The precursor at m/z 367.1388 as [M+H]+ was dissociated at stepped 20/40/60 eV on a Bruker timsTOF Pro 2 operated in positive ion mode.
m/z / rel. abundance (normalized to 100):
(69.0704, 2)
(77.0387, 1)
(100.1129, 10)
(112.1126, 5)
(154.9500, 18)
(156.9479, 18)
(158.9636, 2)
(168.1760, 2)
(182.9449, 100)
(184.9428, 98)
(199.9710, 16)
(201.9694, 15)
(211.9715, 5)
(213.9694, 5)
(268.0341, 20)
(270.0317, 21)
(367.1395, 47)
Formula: C18H27BrN2O
Smiles: CC1CCN(C(CNC(=O)c2ccccc2Br)C(C)C)CC1
